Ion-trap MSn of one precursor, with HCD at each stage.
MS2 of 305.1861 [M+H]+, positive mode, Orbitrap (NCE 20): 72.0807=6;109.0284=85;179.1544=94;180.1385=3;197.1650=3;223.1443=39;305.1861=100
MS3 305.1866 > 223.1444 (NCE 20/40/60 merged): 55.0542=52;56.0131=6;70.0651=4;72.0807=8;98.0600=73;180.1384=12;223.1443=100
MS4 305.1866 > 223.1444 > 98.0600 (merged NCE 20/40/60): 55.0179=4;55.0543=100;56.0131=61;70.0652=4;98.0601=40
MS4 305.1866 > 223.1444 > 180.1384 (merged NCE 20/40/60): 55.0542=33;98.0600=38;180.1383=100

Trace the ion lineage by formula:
C17H25N2O3+ -(C5H6O)-> C12H19N2O2+ -(C7H11NO)-> C5H8NO+
C17H25N2O3+ -(C5H6O)-> C12H19N2O2+ -(CHNO)-> C11H18NO+
{"formula": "C17H24N2O3", "smiles": "Cc1occc1C(=O)N1CCC(CC(=O)N2CCCC2)CC1"}
